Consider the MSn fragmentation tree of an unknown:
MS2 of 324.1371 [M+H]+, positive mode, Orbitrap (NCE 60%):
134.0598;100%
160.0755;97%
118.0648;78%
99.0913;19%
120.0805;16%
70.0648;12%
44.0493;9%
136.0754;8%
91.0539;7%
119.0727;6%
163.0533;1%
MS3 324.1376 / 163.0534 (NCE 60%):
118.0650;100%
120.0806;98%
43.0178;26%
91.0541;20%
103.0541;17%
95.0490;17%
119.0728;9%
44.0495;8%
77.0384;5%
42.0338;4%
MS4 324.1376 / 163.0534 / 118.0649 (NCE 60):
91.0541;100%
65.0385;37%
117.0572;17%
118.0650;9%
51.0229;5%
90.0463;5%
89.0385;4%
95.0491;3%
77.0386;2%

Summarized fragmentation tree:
C15H22N3O3S+, minus C10H11NO gives C5H11N2O2S+
1. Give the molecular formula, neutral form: C15H21N3O3S
2. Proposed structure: CC(=O)N1CCc2cc(S(=O)(=O)N3CCCNCC3)ccc21
